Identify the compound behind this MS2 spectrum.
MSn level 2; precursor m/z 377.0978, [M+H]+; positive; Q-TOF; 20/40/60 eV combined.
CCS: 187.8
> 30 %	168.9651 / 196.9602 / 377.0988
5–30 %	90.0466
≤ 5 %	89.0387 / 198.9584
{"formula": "C17H21BrN4O", "smiles": "Cc1cc(C(=O)N2CCn3c(CC(C)C)nnc3C2)ccc1Br"}
